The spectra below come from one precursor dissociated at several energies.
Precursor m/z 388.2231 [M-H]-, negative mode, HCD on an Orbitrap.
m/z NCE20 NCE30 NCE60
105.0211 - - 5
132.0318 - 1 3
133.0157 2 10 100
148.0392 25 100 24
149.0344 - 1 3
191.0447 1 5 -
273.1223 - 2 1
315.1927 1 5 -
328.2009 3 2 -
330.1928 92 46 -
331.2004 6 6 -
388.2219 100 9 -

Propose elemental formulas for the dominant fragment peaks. 330.1928 C19H26N2O3-, 148.0392 C8H6NO2-. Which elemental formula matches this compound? C21H31N3O4. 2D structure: COc1cc(C=NNC(=O)C2CCC(C(C)(C)C)CC2)ccc1OCC(N)=O.
